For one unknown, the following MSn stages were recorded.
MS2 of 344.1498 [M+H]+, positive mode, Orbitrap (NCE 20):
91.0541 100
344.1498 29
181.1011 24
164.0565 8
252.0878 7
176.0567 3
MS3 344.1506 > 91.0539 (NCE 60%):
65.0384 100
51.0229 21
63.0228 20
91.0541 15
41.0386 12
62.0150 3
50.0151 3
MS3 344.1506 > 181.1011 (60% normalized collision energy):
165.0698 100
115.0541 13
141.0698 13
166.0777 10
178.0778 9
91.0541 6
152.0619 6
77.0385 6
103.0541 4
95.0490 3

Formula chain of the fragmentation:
C20H18N5O+ -(C13H11N5O)-> C7H7+
C20H18N5O+ -(C6H5N5O)-> C14H13+
Formula	C20H17N5O
Smiles	c1ccccc1CN(Cc1ccccc1)C(=O)c1nc2ncccn2n1
